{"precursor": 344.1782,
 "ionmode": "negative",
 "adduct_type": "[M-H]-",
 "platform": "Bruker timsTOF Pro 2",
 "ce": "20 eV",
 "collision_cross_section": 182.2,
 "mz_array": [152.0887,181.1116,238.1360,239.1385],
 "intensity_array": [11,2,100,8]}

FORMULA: C19H24FN3O2
FRAGMENTS: 238.1360 C12H17FN3O-, 152.0887 C9H11FN-
SMILES: CN(C)Cc1ccc(CNC(=O)N(C)Cc2ccc(O)cc2)cc1F
